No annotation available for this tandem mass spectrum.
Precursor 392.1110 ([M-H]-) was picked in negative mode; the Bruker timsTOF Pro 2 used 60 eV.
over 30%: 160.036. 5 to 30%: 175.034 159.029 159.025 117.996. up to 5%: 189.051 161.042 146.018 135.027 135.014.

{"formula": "C18H23N3O3S2", "smiles": "CC1CCCCC1NC(=O)CS(=O)(=O)Cc1nnc(-c2ccccc2)s1"}
